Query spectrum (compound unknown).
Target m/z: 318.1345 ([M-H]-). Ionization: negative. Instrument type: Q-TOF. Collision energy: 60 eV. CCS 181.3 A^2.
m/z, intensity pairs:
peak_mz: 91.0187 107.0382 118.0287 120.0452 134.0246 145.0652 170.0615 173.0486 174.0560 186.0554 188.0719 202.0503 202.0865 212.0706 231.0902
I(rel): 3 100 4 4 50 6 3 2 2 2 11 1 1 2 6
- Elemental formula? C17H21NO5
- Compound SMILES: C(=O)(O)c1ccc(OC(C)C)c(NC(=O)C2CC3CCC2O3)c1
